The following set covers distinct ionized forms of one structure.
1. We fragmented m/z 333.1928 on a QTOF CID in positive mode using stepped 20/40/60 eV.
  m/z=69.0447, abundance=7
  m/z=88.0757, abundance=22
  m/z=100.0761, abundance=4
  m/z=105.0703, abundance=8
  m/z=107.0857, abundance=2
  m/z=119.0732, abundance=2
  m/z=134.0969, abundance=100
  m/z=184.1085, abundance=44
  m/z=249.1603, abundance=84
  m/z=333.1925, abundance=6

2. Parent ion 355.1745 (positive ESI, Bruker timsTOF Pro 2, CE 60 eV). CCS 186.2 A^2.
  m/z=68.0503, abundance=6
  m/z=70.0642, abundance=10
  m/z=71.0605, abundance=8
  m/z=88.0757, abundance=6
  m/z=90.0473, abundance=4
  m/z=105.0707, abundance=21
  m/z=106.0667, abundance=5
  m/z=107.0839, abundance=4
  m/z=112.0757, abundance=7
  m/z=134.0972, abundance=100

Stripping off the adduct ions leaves 332.1855 from 333.1928 as [M+H]+, 332.1853 from 355.1745 as [M+Na]+.
FORMULA	C17H24N4O3
FRAGMENTS	from the [M+Na]+ precursor, 134.0972 C9H12N+; 112.0757 C6H10NO+; 105.0707 C8H9+; 71.0605 C3H7N2+; 70.0642 C4H8N+
SMILES	COCCN(CC(=O)Nc1cccc(C)c1C)Cc1nc(C)no1
